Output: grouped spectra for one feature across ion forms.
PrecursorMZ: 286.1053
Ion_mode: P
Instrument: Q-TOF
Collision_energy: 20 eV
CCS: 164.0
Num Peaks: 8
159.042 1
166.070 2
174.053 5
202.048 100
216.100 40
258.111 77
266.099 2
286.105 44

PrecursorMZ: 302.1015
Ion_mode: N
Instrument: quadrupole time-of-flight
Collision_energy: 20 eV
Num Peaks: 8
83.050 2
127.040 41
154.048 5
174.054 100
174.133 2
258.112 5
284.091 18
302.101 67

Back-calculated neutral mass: 303.1086 from 286.1053 as [M+H-H2O]+, 303.1088 from 302.1015 as [M-H]-.
formula	C14H16F3NO3
fragments	from the [M+H-H2O]+ precursor, 258.111 C13H15F3NO+, 216.100 C11H13F3N+, 202.048 C9H7F3NO+, 174.053 C8H7F3N+
smiles	C(C(=O)Nc1cc(C(F)(F)F)ccc1C)C(C)(C)C(=O)O
